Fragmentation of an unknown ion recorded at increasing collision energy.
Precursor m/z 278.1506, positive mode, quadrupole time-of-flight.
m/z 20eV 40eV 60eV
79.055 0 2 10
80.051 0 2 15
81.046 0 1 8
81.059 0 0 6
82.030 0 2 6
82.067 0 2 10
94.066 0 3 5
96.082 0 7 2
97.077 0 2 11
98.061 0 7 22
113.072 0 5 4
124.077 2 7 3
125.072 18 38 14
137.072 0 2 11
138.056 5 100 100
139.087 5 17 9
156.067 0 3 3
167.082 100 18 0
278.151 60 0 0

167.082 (C8H11N2O2+) dominates at low energy and 138.056 (C7H8NO2+) at high energy.
Question: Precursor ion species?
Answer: [M+H]+
Question: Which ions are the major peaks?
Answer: 167.082 C8H11N2O2+, 139.087 C7H11N2O+, 138.056 C7H8NO2+, 137.072 C7H9N2O+, 125.072 C6H9N2O+, 98.061 C5H8NO+, 97.077 C5H9N2+, 82.067 C5H8N+
Question: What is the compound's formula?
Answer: C14H19N3O3
Question: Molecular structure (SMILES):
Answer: C1(=O)CCC2CN(C(=O)c3cc(C(C)C)on3)CCN12
Question: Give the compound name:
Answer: 2-[5-(propan-2-yl)-1,2-oxazole-3-carbonyl]-octahydropyrrolo[1,2-a]pyrazin-6-one
